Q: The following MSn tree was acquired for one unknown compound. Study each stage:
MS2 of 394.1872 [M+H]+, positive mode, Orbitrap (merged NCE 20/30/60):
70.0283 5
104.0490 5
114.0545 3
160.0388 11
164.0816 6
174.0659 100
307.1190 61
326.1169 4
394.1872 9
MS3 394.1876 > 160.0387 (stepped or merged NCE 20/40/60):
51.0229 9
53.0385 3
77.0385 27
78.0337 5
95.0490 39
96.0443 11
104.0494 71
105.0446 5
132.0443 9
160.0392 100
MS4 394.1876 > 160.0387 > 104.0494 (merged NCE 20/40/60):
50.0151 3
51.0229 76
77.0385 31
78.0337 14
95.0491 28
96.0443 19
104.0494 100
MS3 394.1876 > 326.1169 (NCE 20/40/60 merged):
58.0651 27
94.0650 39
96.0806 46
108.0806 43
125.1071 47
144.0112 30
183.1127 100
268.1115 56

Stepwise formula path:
C21H24N5O3+ -(C12H18N4O)-> C9H6NO2+ -(C2O2)-> C7H6N+
Which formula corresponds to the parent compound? C21H23N5O3
Structure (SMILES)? Cc1c(NC(=O)c2cnc3c(c2)c(C)nn3C)cccc1C(=O)N1CCOCC1
